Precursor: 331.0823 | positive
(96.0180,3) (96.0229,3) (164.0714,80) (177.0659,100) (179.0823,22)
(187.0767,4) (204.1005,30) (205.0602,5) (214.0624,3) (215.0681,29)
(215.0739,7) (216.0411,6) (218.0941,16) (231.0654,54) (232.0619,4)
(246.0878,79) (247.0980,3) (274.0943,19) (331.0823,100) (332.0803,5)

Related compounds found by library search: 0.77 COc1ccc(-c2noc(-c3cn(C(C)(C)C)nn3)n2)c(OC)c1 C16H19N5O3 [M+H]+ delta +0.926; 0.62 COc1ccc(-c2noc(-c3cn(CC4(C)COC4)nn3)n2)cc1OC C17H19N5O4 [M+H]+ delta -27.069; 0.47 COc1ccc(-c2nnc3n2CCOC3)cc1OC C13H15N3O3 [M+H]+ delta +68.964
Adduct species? [M+Na]+
What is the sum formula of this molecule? C15H17ClN2O3
Major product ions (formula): 231.0654 C11H13ClN2Na+, 215.0681 C11H12NaO3+, 204.1005 C10H15NNaO2+, 177.0659 C9H9N2O2+, 164.0714 C9H10NO2+
Report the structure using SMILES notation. O=C(c1cc(Cl)c[nH]1)N(Cc1ccco1)CC1CCCO1
Instrument: Bruker timsTOF Pro 2
Collision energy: 20 eV
Collision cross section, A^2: 180.9
